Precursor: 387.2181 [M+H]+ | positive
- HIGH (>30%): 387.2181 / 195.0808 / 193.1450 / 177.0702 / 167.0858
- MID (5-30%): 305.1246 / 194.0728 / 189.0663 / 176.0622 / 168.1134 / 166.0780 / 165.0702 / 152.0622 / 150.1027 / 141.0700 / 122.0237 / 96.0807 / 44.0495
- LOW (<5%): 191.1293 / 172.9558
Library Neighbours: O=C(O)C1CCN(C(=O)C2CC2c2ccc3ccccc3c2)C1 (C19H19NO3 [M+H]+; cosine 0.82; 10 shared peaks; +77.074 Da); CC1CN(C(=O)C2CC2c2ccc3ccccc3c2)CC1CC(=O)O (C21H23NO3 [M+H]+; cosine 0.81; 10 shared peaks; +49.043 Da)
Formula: C24H26N4O
Fragments: 193.1450 C10H17N4+, 177.0702 C14H9+, 167.0858 C13H11+
Smiles: O=C(C1CC1c1ccc2ccccc2c1)N1CCn2c(nnc2C2CCCC2)C1
Instrument: Orbitrap ID-X
Collision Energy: merged NCE 20/45/60
